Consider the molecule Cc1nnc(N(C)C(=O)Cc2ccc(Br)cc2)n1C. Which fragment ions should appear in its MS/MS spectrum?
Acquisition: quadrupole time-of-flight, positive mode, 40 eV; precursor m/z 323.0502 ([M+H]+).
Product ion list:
  m/z 96.0554 intensité 2 "C4H6N3+"
  m/z 112.0749 intensité 4
  m/z 114.0667 intensité 11
  m/z 125.0824 intensité 12 "C5H9N4+"
  m/z 127.0982 intensité 100 "C5H11N4+"
  m/z 168.9650 intensité 52 "C7H6Br+"
Ion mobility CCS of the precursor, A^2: 169.5
